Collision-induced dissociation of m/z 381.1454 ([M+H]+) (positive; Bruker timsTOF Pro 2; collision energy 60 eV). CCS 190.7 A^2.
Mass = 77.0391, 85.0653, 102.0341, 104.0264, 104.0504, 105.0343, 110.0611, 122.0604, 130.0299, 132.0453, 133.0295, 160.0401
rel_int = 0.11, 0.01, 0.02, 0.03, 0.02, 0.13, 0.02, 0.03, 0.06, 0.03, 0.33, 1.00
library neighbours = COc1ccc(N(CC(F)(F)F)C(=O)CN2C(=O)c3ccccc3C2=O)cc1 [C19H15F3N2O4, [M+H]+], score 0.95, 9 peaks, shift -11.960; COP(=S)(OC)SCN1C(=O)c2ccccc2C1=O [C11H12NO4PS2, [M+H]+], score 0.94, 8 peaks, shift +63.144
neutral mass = 380.1372
candidate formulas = C21H20N2O5 (+2.4 ppm), C15H21N6O4P (+5.1 ppm), C18H30ClFOS2 (-7.7 ppm), C15H25ClN2O7 (+8.1 ppm), C10H21F4N6O3P (+8.5 ppm); 124 CHNOPSFCl formulas within 10 ppm
formula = C21H20N2O5
fragments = 160.0401 C9H6NO2+, 133.0295 C8H5O2+, 105.0343 C7H5O+
smiles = N1(CC(=O)Nc2cccc(OCC3CCCO3)c2)C(=O)c2ccccc2C1=O
name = 2-(1,3-dioxo-2,3-dihydro-1H-isoindol-2-yl)-N-{3-[(oxolan-2-yl)methoxy]phenyl}acetamide
